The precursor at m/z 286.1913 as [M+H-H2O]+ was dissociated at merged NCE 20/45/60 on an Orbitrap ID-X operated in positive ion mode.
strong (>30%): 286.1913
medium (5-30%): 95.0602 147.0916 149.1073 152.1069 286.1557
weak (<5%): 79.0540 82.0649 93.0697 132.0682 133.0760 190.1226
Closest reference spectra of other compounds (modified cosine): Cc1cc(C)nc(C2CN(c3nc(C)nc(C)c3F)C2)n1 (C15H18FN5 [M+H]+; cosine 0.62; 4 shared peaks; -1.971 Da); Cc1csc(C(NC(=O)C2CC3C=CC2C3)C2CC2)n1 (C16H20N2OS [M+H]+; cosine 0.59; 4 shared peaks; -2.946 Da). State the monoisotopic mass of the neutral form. 303.1947. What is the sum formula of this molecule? C17H25N3O2. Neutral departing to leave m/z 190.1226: C5H8N2. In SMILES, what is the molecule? Cn1nccc1C1OCCC1CN1CC2CC3CC2C1C3O.
